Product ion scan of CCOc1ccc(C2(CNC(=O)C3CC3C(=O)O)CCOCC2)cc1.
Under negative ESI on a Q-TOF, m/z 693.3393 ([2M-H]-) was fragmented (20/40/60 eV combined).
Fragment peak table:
| m/z | rel. int. |
|---|---|
| 175.1132 | 3 |
| 176.0848 | 6 |
| 302.1753 | 9 |
| 346.1656 | 100 |
CCS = 253.3
